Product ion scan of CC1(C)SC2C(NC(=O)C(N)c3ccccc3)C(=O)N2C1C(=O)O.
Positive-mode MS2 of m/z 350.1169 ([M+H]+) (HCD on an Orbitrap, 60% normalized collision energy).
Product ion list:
"peak_mz","Int.","Annotation"
"70.065","10","C4H8N+"
"79.054","17","C6H7+"
"91.054","8","C7H7+"
"106.065","100","C7H8N+"
"114.001","16","C4H4NOS+"
"114.037","21","C5H8NS+"
"118.065","18","C8H8N+"
"146.060","5","C9H8NO+"
